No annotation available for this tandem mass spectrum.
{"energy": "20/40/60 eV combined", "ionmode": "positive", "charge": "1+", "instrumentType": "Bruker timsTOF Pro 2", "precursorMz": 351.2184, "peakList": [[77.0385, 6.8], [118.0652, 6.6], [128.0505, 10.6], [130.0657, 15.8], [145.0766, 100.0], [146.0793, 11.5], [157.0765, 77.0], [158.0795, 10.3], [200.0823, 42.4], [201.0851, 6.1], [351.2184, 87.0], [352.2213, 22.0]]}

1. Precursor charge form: [M+H]+
2. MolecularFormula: C21H26N4O
3. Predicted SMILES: O=C(NCc1cnn(-c2ccccc2)c1)NC1CC2CC1C1CCCC21
